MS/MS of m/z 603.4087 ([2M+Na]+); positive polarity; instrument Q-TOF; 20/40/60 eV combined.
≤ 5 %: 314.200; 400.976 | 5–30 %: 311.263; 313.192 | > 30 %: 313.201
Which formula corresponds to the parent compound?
C16H26N4O
rdbe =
6
